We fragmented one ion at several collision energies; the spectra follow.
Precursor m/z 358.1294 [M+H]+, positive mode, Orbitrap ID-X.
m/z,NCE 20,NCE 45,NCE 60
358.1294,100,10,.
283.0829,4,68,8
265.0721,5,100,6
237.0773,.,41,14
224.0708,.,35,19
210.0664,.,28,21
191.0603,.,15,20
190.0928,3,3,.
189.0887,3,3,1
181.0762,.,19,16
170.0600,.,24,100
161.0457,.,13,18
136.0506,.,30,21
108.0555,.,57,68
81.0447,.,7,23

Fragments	265.0721 C14H9N4O2+; 237.0773 C13H9N4O+; 224.0708 C14H10NO2+; 191.0603 C13H7N2+; 161.0457 C7H5N4O+
Formula	C20H15N5O2
Smiles	O=C(Nc1ccccc1)c1cccc(C(=O)Nc2ccc3nncn3c2)c1
